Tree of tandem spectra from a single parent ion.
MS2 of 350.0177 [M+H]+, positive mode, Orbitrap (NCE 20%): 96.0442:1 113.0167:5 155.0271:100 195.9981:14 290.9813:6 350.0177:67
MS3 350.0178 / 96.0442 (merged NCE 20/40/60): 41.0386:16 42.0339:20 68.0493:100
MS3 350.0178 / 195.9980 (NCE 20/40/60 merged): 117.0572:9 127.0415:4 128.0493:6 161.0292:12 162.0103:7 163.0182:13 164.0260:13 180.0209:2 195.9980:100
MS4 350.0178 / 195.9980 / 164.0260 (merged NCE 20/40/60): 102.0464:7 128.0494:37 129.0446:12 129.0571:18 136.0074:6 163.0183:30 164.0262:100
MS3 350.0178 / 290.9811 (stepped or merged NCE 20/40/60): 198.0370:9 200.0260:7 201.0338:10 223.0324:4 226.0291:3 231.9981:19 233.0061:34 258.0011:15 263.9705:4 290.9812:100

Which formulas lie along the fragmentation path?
C15H13ClN3OS2+, minus C6H6N2OS gives C9H7ClNS+, minus S gives C9H7ClN+
C15H13ClN3OS2+, minus C2H5NO gives C13H8ClN2S2+
- Chemical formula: C15H12ClN3OS2
- Assigned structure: CC(=O)Nc1nc(CSc2ccnc3cc(Cl)ccc23)cs1
